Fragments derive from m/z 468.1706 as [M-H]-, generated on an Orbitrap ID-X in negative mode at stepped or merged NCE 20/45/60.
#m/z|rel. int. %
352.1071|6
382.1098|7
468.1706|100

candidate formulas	C14H31Cl2F2N7O4 (-0.8 ppm), C23H25ClFN7O (-3.1 ppm), C25H28ClF4NO (-3.6 ppm), C24H23N9S (-3.9 ppm), C17H31F4NO7S (+4.6 ppm); 120 CHNOPSFCl formulas within 5 ppm
formula	C23H25ClFN7O
class	Organoheterocyclic compounds > Diazines > Pyridazines and derivatives
name	Gandotinib
smiles	Cc1cc(Nc2cc(CN3CCOCC3)c3nc(C)c(Cc4ccc(Cl)cc4F)n3n2)n[nH]1
